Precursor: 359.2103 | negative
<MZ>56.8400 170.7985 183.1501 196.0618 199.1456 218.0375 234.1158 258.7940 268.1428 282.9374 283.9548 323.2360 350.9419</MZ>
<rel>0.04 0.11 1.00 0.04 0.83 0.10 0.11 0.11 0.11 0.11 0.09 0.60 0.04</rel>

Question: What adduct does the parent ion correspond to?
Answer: [M+Cl]-
Question: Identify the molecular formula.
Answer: C18H32N2O3
Question: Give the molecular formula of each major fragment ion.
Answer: 323.2360 C18H31N2O3-, 234.1158 C13H16NO3-, 199.1456 C10H19N2O2-, 183.1501 C10H19N2O-
Question: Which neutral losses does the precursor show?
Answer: ClH (hydrogen chloride) to 323.2360
Question: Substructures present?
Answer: amide, alcohol
Question: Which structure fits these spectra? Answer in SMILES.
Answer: CC1CCC(O)(C(=O)NCCNC(=O)CC2CCCCC2)CC1
Question: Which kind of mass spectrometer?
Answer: Bruker timsTOF Pro 2
Question: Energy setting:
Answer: 40 eV
Question: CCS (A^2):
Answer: 269.0
